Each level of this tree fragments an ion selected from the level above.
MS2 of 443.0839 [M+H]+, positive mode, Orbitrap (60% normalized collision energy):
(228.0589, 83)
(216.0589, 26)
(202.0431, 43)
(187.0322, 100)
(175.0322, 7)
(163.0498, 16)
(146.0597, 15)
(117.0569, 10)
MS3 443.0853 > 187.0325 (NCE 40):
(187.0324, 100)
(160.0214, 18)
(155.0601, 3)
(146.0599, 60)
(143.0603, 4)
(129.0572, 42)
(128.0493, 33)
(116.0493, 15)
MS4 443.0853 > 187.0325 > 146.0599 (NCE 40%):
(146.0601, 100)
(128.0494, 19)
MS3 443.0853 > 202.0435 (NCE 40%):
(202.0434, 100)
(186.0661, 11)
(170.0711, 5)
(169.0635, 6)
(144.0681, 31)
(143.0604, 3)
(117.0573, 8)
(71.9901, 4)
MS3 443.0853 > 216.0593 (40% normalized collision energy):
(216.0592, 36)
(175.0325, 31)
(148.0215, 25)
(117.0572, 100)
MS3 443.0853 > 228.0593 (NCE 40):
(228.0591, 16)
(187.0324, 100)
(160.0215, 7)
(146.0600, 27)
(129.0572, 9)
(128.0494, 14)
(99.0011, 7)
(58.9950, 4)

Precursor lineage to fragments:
C20H19N4O4S2+ -(C10H11NO4S)-> C10H8N3S+
C20H19N4O4S2+ -(C9H9NO4S)-> C11H10N3S+
C20H19N4O4S2+ -(C8H9NO4S)-> C12H10N3S+
Formula: C20H18N4O4S2
Name: N-({2-METHYL-6-PHENYLIMIDAZO[2,1-B][1,3,4]THIADIAZOL-5-YL}METHYL)-2,3-DIHYDRO-1,4-BENZODIOXINE-6-SULFONAMIDE
Smiles: O1CCOc2cc(S(=O)(=O)NCc3c(-c4ccccc4)nc4sc(C)nn34)ccc21
